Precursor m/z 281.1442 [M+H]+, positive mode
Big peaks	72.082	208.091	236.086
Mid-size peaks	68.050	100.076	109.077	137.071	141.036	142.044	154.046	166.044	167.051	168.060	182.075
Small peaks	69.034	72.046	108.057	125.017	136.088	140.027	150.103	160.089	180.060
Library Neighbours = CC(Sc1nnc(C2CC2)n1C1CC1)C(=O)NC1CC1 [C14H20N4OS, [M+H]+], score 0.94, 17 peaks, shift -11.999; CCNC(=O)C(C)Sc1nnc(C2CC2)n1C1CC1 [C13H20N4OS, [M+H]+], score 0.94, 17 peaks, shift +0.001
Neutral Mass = 280.1358
Formula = C13H20N4OS
Precursor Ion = C13H21N4OS+
Groups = amide; thioether
Name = 2-[(4,5-dicyclopropyl-4H-1,2,4-triazol-3-yl)sulfanyl]-N,N-dimethylpropanamide
Smiles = CC(Sc1nnc(C2CC2)n1C1CC1)C(=O)N(C)C
Instrument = Bruker timsTOF Pro 2
Collision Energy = 40 eV
